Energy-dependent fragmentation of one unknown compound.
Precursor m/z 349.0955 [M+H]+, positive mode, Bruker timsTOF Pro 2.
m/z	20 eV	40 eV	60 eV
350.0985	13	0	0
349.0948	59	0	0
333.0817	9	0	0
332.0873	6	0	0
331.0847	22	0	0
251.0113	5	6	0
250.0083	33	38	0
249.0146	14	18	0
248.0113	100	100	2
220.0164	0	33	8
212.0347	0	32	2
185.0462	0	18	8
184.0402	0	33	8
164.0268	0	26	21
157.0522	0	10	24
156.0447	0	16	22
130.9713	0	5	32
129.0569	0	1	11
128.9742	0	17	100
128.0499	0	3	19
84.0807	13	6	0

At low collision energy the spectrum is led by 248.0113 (C12H7ClNO3+); at high energy, 128.9742 (C5H2ClO2+) takes over.
{"fragments": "331.0847 C17H16ClN2O3+, 248.0113 C12H7ClNO3+, 220.0164 C11H7ClNO2+, 212.0347 C12H6NO3+, 184.0402 C11H6NO2+, 156.0447 C10H6NO+, 129.0569 C9H7N+, 128.9742 C5H2ClO2+", "formula": "C17H17ClN2O4", "smiles": "O=C(Nc1cccc(C(=O)N2CCCC(O)C2)c1)c1ccc(Cl)o1"}
